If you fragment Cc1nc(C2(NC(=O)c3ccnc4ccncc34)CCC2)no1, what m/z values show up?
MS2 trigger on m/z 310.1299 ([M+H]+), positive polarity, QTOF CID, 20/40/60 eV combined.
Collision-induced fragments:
310.1303, 100 (C16H16N5O2+)
282.0986, 13 (C14H12N5O2+)
226.0978, 19 (C13H12N3O+)
198.0665, 7 (C11H8N3O+)
181.0763, 6
174.0664, 7 (C9H8N3O+)
157.0399, 43 (C9H5N2O+)
137.0714, 5 (C7H9N2O+)
130.0526, 55 (C8H6N2+)
129.0449, 48 (C8H5N2+)
103.0418, 14
102.0341, 13
